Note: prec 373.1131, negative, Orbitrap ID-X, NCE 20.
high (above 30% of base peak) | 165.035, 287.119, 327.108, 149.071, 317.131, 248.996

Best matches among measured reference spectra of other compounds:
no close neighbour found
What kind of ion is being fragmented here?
[M+Cl]-
Neutral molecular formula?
C17H20F2N2O3
Functional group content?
amide, lactam, benzene ring, aryl fluoride
What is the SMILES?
CC(C)N1C(=O)CCC1C(=O)NC1(c2c(F)cccc2F)COC1
Identity:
(2S)-N-[3-(2,6-difluorophenyl)oxetan-3-yl]-5-oxo-1-(propan-2-yl)pyrrolidine-2-carboxamide
